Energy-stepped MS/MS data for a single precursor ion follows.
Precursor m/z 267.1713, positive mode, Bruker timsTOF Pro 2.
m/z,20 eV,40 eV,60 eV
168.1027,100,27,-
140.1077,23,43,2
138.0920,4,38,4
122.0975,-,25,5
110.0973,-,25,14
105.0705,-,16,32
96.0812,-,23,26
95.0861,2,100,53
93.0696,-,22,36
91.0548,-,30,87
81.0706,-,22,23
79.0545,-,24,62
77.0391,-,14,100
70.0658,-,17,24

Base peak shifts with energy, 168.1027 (C9H14NO2+) first, then 77.0391 (C6H5+) at the top of the ramp.
{"adduct": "[M+H]+", "formula": "C14H22N2O3", "smiles": "O=C(NC1C2COCC21)N1CCC(C2CCOC2)C1"}
